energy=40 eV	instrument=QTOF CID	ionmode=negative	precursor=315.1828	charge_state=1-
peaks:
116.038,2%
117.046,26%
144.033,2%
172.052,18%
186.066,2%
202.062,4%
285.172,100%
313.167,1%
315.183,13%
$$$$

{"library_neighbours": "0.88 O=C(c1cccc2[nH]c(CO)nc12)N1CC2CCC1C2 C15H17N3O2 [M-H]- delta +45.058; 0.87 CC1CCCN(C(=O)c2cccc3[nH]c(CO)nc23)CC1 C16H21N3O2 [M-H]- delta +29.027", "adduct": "[M-H]-", "candidate_formulas": "C17H24N4O2 (+0.5 ppm), C12H27F3N4S (-2.5 ppm), C12H25ClN8 (+3.2 ppm), C10H21FN10O (+5.4 ppm); 19 CHNOPSFCl formulas within 10 ppm", "formula": "C17H24N4O2", "precursor_ion": "C17H23N4O2-", "smiles": "C1CN(CCNC(=O)c2ccc3[nH]c(CO)nc3c2)CC1(C)C"}
